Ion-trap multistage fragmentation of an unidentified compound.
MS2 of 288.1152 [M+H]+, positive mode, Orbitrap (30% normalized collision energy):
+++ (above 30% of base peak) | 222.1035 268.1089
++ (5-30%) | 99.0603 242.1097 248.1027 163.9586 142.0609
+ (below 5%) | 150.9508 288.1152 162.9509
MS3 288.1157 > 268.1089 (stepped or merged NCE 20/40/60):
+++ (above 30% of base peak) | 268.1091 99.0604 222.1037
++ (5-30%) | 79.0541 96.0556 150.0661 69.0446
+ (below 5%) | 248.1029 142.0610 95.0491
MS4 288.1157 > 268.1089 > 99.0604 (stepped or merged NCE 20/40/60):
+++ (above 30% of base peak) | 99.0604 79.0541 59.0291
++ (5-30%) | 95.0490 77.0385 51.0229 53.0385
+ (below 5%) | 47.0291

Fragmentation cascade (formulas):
C12H16F2N3O3+ -(FH)-> C12H15FN3O3+ -(C6H7N3O3)-> C6H8F+
1. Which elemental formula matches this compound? C12H15F2N3O3
2. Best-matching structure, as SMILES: O=C(O)Cn1cc(NC(=O)C2CCC(F)(F)CC2)cn1
